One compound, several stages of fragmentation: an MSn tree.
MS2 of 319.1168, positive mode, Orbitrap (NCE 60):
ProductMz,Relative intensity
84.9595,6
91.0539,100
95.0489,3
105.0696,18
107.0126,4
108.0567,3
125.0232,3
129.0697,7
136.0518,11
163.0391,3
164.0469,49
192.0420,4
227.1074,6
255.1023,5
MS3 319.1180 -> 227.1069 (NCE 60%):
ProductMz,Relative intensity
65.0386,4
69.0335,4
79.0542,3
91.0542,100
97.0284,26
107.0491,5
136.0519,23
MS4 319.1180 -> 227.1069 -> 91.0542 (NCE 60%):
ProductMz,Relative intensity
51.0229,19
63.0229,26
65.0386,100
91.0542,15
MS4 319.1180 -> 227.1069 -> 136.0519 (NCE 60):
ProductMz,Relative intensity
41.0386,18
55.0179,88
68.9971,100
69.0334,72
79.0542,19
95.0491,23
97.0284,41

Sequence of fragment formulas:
C17H19O6+ -(C2H4O4)-> C15H15O2+ -(C8H8O2)-> C7H7+
C17H19O6+ -(C2H4O4)-> C15H15O2+ -(C7H7)-> C8H8O2+
Question: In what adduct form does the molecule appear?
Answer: [M+H]+
Question: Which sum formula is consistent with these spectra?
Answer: C17H18O6
Question: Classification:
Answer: Pyranones and derivatives
Question: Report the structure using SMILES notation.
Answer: O=c1cc(CCc2ccccc2)oc2c1C(O)C(O)C(O)C2O
Question: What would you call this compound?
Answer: Agarotetrol
Question: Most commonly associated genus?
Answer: Aquilaria
